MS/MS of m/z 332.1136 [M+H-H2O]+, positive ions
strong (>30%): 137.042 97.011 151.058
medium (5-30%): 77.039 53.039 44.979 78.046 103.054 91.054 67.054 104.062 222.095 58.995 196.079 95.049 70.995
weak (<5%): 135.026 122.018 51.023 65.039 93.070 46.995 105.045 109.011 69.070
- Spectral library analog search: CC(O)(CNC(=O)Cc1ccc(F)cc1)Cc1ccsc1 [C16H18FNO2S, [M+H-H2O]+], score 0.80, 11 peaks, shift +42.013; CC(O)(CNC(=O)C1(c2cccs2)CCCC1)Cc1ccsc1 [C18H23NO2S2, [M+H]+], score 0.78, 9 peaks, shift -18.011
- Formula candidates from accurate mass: C10H25ClN3O6P (-0.2 ppm), C18H23NO2S2 (-0.4 ppm), C18H18ClF2N3 (+3.3 ppm); 39 CHNOPSFCl formulas within 5 ppm
- Which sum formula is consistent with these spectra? C18H23NO2S2
- Proposed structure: CC(O)c1ccc(CCNC(=O)C2(c3cccs3)CCCC2)s1
- MS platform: Orbitrap ID-X, MSn scans merged into one pseudo-MS2
- CE: NCE 15/20/40/60 merged
